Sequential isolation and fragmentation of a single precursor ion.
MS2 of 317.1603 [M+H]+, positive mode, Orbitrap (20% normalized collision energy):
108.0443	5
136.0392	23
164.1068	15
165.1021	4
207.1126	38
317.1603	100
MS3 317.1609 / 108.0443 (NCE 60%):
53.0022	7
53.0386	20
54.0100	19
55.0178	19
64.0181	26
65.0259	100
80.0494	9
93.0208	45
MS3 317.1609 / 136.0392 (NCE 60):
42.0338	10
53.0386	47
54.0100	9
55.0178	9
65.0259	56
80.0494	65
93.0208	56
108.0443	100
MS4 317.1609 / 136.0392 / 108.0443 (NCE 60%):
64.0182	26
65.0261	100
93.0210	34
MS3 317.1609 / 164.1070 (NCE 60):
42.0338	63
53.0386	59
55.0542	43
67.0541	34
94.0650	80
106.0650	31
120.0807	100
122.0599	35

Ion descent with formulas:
C16H21N4O3+, minus C10H15N3O2 gives C6H6NO+
C16H21N4O3+, minus C9H15N3O gives C7H6NO2+, minus CO gives C6H6NO+
Formula	C16H20N4O3
Smiles	c1ccc(C(=O)NC(c2nc(C3CC3)no2)C(C)C)n(C)c1=O
